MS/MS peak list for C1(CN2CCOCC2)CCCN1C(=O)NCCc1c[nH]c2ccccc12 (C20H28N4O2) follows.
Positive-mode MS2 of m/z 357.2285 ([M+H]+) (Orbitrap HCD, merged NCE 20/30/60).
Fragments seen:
  56.0493   8 C3H6N+
  84.0806   94 C5H10N+
  100.0754   3 C5H10NO+
  112.0755   2 C6H10NO+
  127.0864   36 C6H11N2O+
  144.0806   37 C10H10N+
  171.1494   100 C9H19N2O+
  197.1287   5 C10H17N2O2+
  270.1606   15 C16H20N3O+
  357.2287   27 C20H29N4O2+
